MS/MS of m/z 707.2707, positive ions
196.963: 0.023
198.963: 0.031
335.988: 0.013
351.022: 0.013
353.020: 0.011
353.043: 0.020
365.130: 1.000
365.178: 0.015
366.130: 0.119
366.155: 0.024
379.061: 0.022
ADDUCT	[2M+Na]+
NEUTRAL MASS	342.1402
FORMULA	C19H22N2O2S
INSTRUMENT	Bruker timsTOF Pro 2
COLLISION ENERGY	60 eV
CCS	243.6
